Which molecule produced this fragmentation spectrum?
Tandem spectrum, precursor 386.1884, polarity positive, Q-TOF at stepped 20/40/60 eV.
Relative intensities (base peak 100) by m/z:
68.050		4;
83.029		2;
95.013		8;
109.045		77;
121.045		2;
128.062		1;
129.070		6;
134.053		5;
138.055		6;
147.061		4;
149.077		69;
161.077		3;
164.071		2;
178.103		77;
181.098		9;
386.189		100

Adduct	[M+H]+
Precursor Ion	C21H25FN3O3+
Diagnostic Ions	109.045 = fluorobenzyl
Formula	C21H24FN3O3
Smiles	O=C(CN1CCCC1c1ccc(F)cc1)N1CCN(C(=O)c2ccco2)CC1
